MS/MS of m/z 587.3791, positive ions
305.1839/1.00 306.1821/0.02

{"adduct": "[2M+Na]+", "neutral_mass": "282.1943", "formula": "C15H26N2O3", "fragments": "305.1839 C15H26N2NaO3+", "instrument": "Bruker timsTOF Pro 2", "collision_energy": "20 eV", "ccs": "238.6"}
